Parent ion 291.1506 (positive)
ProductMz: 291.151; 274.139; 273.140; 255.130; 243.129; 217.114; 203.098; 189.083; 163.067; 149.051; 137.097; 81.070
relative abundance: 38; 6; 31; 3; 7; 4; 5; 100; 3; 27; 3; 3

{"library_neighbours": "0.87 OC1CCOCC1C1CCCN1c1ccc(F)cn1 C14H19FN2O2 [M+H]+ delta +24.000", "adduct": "[M+H]+", "formula": "C16H19FN2O2", "fragments": "273.140 C16H18FN2O+, 189.083 C11H10FN2+, 149.051 C8H6FN2+", "neutral_losses": "H2O (water) to 273.140", "smiles": "N#Cc1c(F)cccc1N1CCCC1C1COCCC1O", "instrument": "Bruker timsTOF Pro 2", "collision_energy": "20 eV", "ccs": "163.2"}
